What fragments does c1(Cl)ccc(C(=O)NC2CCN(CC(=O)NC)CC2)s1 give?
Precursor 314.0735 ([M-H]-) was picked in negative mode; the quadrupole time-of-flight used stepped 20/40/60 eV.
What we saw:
tall (>30%): 116.9574 80.9801 196.1084 | medium (5-30%): 314.0753 139.0856 | short (<5%): 278.0990
